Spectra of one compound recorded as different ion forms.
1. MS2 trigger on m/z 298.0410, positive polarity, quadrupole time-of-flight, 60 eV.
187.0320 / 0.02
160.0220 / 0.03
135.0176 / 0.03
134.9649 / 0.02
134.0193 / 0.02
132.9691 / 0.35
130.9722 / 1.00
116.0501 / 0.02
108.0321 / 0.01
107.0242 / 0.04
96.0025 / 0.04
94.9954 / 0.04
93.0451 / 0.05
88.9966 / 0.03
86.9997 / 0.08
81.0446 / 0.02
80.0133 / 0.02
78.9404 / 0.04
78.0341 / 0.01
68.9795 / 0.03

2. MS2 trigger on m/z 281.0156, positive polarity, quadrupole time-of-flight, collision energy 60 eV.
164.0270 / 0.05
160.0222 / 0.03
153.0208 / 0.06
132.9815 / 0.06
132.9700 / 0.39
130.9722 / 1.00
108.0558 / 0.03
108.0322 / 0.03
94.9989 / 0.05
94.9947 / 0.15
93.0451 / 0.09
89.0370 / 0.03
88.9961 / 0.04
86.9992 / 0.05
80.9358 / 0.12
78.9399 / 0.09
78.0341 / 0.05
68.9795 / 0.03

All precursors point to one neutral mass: 297.0337 from 298.0410 as [M+H]+, 297.0349 from 281.0156 as [M+H-NH3]+.
Question: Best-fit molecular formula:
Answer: C12H12ClN3O2S
Question: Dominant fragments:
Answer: from the [M+H]+ precursor, 130.9722 C5H4ClS+; 107.0242 C5H3N2O+; 96.0025 C5H4S+; 94.9954 C5H3S+; 93.0451 C5H5N2+
Question: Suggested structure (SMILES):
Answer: c1(C(N)=O)cc(NCc2ccc(Cl)s2)cnc1OC
